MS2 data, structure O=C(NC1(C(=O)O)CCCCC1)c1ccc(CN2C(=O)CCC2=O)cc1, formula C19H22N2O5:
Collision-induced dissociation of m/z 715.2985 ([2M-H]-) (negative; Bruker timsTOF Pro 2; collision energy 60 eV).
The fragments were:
98.0252:66 214.1238:36 313.1545:23 357.1464:100
CCS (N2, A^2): 256.8
